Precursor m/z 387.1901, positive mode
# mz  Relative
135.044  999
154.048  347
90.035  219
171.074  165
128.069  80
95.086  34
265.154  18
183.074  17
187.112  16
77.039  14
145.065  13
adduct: [M+H]+
neutral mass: 386.1817
formula: C19H25F3N2O3
fragments: 171.074 C5H10F3N2O+, 154.048 C5H7F3NO+, 135.044 C8H7O2+, 128.069 C4H9F3N+, 95.086 C7H11+
rdbe: 7
smiles: CN(CCC(F)(F)F)C(=O)NCC1(c2ccc3c(c2)OCO3)CCCCC1
instrument: Bruker timsTOF Pro 2
collision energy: 40 eV
ccs: 182.8
